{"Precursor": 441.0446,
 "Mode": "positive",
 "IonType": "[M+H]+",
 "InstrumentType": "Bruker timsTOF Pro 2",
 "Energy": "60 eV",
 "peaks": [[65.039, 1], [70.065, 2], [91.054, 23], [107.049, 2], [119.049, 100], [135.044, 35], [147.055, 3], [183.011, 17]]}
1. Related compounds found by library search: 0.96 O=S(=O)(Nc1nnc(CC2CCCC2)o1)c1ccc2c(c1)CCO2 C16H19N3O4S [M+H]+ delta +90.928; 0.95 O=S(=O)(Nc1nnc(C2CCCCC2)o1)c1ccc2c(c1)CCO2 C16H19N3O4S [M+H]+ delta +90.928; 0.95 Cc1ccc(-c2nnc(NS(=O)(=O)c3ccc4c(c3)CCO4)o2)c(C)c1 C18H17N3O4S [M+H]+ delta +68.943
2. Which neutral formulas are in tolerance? C12H22FO10PS2 (-0.6 ppm), C14H14F6O7S (+2.0 ppm), C19H18Cl2N2O4S (+2.0 ppm), C13H16ClF3O11 (+9.1 ppm), C14H27Cl2O5PS2 (-9.4 ppm); 382 CHNOPSFCl formulas within 10 ppm
3. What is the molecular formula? C19H18Cl2N2O4S
4. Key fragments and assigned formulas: 183.011 C8H7O3S+, 119.049 C8H7O+, 91.054 C7H7+
5. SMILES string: C(=O)(Nc1cc(Cl)ccc1Cl)C1CCCN1S(=O)(=O)c1ccc2c(c1)CCO2
